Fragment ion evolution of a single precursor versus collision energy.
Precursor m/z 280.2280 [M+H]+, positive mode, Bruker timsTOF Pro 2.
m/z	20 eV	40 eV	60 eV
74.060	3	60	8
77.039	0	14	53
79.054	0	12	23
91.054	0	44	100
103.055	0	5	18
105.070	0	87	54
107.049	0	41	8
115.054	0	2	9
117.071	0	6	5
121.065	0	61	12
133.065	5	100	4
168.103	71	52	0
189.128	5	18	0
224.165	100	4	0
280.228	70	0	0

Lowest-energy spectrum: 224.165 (C13H22NO2+) on top. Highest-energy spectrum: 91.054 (C7H7+) on top.
FORMULA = C17H29NO2
SMILES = c1(OCC(O)CNC(C)(C)C)ccccc1C(C)(C)C
